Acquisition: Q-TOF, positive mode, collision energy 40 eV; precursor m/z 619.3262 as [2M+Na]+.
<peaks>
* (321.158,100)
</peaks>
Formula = C18H22N2O2
Fragments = 321.158 C18H22N2NaO2+
